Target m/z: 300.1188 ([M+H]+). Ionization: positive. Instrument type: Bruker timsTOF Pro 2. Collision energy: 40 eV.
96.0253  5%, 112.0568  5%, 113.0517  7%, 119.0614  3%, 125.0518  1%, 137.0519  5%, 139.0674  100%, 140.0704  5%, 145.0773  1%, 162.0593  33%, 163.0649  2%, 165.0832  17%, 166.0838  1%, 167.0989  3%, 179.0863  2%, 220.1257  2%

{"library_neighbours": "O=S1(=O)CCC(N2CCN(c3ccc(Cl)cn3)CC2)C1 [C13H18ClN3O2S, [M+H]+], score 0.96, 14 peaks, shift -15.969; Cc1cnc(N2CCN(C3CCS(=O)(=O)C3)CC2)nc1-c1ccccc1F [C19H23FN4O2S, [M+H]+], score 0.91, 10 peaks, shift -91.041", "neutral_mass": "299.1104", "formula": "C13H18FN3O2S", "fragments": "165.0832 C9H10FN2+; 162.0593 C6H12NO2S+; 139.0674 C7H8FN2+; 137.0519 C7H6FN2+; 113.0517 C5H6FN2+; 96.0253 C5H3FN+", "rdbe": "6", "smiles": "O=S1(=O)CCC(N2CCN(c3ncccc3F)CC2)C1", "name": "3-[4-(3-fluoropyridin-2-yl)piperazin-1-yl]-1lambda6-thiolane-1,1-dione"}
